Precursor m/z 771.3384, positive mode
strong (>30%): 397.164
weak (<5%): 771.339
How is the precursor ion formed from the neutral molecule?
[2M+Na]+
Enter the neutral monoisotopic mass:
374.1743
Formula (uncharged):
C22H22N4O2
Assigned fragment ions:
397.164 C22H22N4NaO2+
Instrument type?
Bruker timsTOF Pro 2
Collision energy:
20 eV
Collision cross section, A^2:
286.0
